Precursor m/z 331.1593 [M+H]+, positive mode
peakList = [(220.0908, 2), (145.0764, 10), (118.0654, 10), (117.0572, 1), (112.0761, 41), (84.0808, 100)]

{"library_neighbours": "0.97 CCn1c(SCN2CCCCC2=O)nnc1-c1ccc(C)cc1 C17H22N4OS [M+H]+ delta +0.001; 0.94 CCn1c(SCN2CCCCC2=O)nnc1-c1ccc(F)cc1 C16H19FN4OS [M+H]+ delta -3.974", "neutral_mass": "330.1514", "formula": "C17H22N4OS", "fragments": "112.0761 C6H10NO+; 84.0808 C5H10N+", "smiles": "CCn1c(SCN2CCCCC2=O)nnc1-c1ccccc1C", "instrument": "Bruker timsTOF Pro 2", "collision_energy": "40 eV", "ccs": "176.2"}
